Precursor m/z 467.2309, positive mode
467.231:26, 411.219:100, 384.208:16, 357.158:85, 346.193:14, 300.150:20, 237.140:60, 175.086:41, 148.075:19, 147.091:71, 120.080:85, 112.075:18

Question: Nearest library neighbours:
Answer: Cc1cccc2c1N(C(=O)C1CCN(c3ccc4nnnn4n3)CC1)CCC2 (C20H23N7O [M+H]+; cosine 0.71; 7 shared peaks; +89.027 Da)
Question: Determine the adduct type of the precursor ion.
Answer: [M+H]+
Question: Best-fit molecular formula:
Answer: C23H27FN8O2
Question: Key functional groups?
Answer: amide; benzene ring; piperidine; aryl fluoride
Question: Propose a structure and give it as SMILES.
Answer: O=C(Nc1ccc(F)c(NC(=O)C2CCCCC2)c1)C1CCN(c2ccc3nnnn3n2)CC1
Question: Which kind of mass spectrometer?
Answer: Orbitrap ID-X
Question: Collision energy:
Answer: NCE 20%
